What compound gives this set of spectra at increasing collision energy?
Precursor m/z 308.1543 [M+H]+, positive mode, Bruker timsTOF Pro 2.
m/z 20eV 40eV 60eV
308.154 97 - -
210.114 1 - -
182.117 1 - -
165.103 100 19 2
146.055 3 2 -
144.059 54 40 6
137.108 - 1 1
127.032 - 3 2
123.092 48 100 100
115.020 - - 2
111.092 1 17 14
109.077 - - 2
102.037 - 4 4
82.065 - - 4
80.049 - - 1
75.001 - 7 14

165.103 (C9H13N2O+) dominates at low energy and 123.092 (C7H11N2+) at high energy.
- What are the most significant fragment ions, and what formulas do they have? 165.103 C9H13N2O+; 144.059 C5H10N3S+; 123.092 C7H11N2+; 111.092 C6H11N2+
- Elemental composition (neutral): C14H21N5OS
- SMILES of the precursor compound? CCCc1nnc(NC(=O)CCc2c(C)nn(C)c2C)s1
